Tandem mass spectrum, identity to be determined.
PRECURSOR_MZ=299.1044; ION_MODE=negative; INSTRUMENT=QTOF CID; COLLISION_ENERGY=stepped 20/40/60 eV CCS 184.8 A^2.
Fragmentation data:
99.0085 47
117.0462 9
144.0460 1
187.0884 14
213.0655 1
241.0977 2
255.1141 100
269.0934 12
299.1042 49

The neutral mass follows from [M-H]- as 299.1044 + 1.0073 = 300.1117 Da.
Searched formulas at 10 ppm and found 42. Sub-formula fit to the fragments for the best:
C9H22ClN4O3P -0.4 ppm, 93%
C8H18ClFN6O3 +1.3 ppm, 94%
C16H16N2O4 +2.2 ppm, 99%
C10H17N6O3P +5.7 ppm, 100%
C11H16F4N2O3 +6.6 ppm, 87%
Rather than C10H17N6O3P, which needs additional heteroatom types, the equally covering C16H16N2O4 is selected (+2.2 ppm, RDBE 10).
MS2 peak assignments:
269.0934 C15H13N2O3-, loss of formaldehyde (CH2O)
255.1141 C15H15N2O2-, loss of carbon dioxide (CO2)
187.0884 C11H11N2O-, loss of C5H4O3
99.0085 C4H3O3-, loss of C12H12N2O
Here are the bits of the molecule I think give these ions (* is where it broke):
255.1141 *C1CC(=O)N(c2cccc(-c3nc(C)c(C)o3)c2)C1
187.0884 *N(*)c1cccc(-c2nc(C)c(C)o2)c1
99.0085 *C(=O)CC(*)C(=O)O
The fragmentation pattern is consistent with Cc1nc(-c2cccc(N3CC(C(=O)O)CC3=O)c2)oc1C, formula C16H16N2O4.
